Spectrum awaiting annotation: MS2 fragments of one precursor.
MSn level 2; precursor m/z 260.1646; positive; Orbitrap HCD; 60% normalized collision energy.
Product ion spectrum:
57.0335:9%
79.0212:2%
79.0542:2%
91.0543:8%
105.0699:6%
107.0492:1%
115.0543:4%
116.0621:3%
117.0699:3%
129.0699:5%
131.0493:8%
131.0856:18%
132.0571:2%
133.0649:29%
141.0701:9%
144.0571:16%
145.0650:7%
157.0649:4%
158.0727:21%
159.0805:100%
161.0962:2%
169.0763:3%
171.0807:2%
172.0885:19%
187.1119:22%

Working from [M+H]+: M = 260.1646 - 1.0073 = 259.1573 Da.
Got 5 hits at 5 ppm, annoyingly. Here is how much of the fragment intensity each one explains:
C16H21NO2 +0.4 ppm, 99%
C6H19F2N7O2 +1.9 ppm, 47%
C11H22ClN5 +3.7 ppm, 15%
The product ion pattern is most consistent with C16H21NO2 (mass error +0.4 ppm, RDBE 7).
Sub-formulas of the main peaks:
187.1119 C13H15O+, loss of C3H7NO
172.0885 C12H12O+, loss of C4H10NO
159.0805 C11H11O+, loss of C5H11NO
158.0727 C11H10O+, loss of C5H12NO
144.0571 C10H8O+, loss of C6H14NO
141.0701 C11H9+, loss of C5H13NO2
133.0649 C9H9O+, loss of C7H13NO
131.0856 C10H11+, loss of C6H11NO2
57.0335 C3H5O+, loss of C13H17NO
Bond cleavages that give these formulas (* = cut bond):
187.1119 *CCC1CCc2ccc3c(c21)CCO3
172.0885 *CC1CCc2ccc3c(c21)CCO3
159.0805 *C1CCc2ccc3c(c21)CCO3
158.0727 *C1CCc2ccc3c(c21)CCO3
Result: Ramelteon | C16H21NO2 | C1Cc2ccc3c(c2C1CCNC(=O)CC)CCO3
Chemotaxonomic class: Benzenoids > Indanes
